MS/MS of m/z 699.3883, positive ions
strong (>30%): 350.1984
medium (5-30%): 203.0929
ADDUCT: [2M+H]+
FORMULA: C20H23N5O
FRAGMENTS: 350.1984 C20H24N5O+, 203.0929 C10H11N4O+
SMILES: CC(C)c1nnc2ccc(NC(=O)N(C)C3CCc4ccccc43)cn12
INSTRUMENT: Bruker timsTOF Pro 2
COLLISION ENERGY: 40 eV
CCS: 295.6
